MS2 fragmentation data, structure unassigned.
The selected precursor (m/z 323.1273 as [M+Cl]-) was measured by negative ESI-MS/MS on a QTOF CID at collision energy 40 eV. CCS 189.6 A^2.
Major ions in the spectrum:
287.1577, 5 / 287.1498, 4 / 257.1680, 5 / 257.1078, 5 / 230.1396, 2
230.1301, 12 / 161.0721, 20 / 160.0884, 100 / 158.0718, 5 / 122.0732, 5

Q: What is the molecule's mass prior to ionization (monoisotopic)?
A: 288.1586
Q: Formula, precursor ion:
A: C15H20ClN4O2-
Q: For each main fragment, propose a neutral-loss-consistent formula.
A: 230.1301 C13H16N3O-, 160.0884 C9H10N3-, 158.0718 C9H8N3-
Q: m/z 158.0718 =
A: C9H8N3-
Q: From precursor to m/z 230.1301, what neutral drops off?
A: C2H4ClNO
Q: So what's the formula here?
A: C15H20N4O2
Q: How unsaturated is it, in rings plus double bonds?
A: 8
Q: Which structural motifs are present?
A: amide, secondary amine, benzene ring, morpholine, imidazole
Q: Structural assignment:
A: Cc1ccc2[nH]c(CNC(=O)C3NCCOC3C)nc2c1
